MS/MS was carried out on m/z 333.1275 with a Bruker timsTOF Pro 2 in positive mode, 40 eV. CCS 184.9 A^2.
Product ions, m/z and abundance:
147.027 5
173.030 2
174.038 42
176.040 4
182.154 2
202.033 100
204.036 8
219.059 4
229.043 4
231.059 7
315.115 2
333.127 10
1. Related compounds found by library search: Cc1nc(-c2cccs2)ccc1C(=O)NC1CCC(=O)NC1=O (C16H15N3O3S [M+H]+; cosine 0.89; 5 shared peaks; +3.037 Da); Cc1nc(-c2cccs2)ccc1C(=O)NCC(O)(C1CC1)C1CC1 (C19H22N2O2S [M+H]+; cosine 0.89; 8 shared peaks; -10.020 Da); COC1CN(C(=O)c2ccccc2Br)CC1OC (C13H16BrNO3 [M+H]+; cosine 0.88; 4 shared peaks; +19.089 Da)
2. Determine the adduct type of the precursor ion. [M+H]+
3. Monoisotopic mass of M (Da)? 332.1195
4. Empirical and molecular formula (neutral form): C17H20N2O3S
5. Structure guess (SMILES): Cc1nc(-c2cccs2)ccc1C(=O)NCC1(O)CCOC1C
